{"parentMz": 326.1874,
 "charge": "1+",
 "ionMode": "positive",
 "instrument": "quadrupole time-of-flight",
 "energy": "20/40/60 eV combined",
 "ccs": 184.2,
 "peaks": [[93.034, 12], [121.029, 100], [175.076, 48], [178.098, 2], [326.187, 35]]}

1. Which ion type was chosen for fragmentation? [M+H]+
2. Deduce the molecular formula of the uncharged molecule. C19H23N3O2
3. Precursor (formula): C19H24N3O2+
4. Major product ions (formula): 175.076 C11H11O2+, 121.029 C7H5O2+, 93.034 C6H5O+
5. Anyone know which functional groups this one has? amide; benzene ring; piperidine; pyrazole
6. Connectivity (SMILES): O=C(c1ccc(OCC2CC2)cc1)N1CCCC(c2ccn[nH]2)C1
